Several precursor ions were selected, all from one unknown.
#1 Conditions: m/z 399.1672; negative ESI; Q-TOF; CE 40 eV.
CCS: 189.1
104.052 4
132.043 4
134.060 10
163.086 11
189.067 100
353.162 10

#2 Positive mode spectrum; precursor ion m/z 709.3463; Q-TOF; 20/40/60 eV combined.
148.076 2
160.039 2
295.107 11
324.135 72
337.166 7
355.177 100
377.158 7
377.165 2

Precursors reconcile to 354.1690 from 399.1672 as [M+HCOO]-; 354.1695 from 709.3463 as [2M+H]+.
Q: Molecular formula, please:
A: C19H22N4O3
Q: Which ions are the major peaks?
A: from the [M+HCOO]- precursor, 353.162 C19H21N4O3-, 189.067 C10H9N2O2-, 134.060 C8H8NO-, 104.052 C7H6N-
Q: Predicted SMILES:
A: CNC(=O)c1ccc(CNC(=O)NCc2ccc(C(=O)NC)cc2)cc1
